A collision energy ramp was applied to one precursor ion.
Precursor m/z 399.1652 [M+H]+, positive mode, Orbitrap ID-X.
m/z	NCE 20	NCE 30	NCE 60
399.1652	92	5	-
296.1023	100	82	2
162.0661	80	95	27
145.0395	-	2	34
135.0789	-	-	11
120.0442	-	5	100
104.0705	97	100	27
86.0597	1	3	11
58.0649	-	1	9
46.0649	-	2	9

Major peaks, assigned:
296.1023 C16H14N3O3+; 162.0661 C8H8N3O+; 145.0395 C8H5N2O+; 135.0789 C7H9N3+; 104.0705 C4H10NO2+; 86.0597 C4H8NO+
MolecularFormula:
C20H22N4O5
Suggested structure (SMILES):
CN(C)C(=O)COC(=O)Cc1ccc(OC(=O)c2ccc(N=C(N)N)cc2)cc1
Known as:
Camostat Mesilate
